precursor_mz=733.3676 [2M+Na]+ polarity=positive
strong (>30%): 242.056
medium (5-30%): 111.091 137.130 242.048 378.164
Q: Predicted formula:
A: C20H25N3O3
Q: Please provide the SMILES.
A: c1(-c2cccnc2)noc(CCC(=O)OC2CC3CCC2(C)C3(C)C)n1
Q: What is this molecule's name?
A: 1,7,7-trimethylbicyclo[2.2.1]heptan-2-yl 3-[3-(pyridin-3-yl)-1,2,4-oxadiazol-5-yl]propanoate
Q: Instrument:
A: Bruker timsTOF Pro 2
Q: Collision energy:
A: 60 eV
Q: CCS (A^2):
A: 266.4
